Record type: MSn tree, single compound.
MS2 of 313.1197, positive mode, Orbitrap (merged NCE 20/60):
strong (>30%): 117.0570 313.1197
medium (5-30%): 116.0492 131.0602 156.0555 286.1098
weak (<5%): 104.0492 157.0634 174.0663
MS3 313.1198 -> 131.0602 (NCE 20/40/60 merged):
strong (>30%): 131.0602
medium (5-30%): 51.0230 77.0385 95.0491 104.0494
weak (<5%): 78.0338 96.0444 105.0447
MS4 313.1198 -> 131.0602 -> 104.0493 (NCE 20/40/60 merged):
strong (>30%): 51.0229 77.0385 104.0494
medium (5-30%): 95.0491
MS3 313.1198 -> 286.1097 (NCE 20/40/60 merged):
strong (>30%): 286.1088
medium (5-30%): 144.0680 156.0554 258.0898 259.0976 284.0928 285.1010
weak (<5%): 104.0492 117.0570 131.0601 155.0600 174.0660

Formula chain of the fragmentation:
C18H13N6+ -(CHN)-> C17H12N5+
1. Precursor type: [M+H]+
2. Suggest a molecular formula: C18H12N6
3. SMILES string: c1cncc(-c2ccnc3nc(-c4c[nH]c5ccccc45)nn23)c1
